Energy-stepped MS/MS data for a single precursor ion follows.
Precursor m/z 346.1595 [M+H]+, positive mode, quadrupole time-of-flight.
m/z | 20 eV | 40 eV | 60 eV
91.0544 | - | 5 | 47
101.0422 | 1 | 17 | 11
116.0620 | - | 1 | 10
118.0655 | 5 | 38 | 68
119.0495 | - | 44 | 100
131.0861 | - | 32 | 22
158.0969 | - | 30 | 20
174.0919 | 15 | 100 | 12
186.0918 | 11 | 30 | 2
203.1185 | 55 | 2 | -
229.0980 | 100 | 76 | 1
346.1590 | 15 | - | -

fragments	229.0980 C13H13N2O2+; 203.1185 C12H15N2O+; 186.0918 C12H12NO+; 174.0919 C11H12NO+; 158.0969 C11H12N+; 118.0655 C8H8N+; 101.0422 C5H9S+; 91.0544 C7H7+
formula	C18H23N3O2S
smiles	Cc1ccc(-c2nc(CCNC(=O)NC3CCSCC3)co2)cc1
